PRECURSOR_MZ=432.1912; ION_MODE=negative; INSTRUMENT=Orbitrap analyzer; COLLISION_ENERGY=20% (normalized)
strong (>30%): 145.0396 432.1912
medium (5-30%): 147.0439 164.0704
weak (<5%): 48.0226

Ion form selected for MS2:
[M-H]-
Possible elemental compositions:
C21H37ClNO2PS (+3.1 ppm), C15H30F3N5O4S (+3.3 ppm), C21H31N5OS2 (+3.4 ppm), C25H27N3O4 (-3.9 ppm), C12H29ClFN9O5 (+4.7 ppm); 64 CHNOPSFCl formulas within 5 ppm
Determine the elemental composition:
C25H27N3O4
Annotated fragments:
164.0704 C9H10NO2-, 145.0396 C8H5N2O-
Tentative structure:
C1CC(Cn2cnc3ccccc3c2=O)CCC1C(=O)NC(Cc1ccccc1)C(=O)O
